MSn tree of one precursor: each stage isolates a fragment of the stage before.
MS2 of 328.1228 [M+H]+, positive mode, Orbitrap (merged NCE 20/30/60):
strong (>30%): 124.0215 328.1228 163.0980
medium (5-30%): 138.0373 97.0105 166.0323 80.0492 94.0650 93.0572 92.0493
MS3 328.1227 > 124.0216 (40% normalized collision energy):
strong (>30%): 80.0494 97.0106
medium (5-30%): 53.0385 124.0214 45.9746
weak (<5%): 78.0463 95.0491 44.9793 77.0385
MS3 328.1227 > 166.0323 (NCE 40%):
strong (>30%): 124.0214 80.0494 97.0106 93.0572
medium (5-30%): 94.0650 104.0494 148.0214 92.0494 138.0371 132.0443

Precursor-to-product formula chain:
C16H18N5OS+ -(C8H10N4)-> C8H8NOS+
1. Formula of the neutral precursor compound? C16H17N5OS
2. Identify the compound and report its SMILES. CC(C)c1nnc2ccc(SCC(=O)Nc3ccccc3)nn12
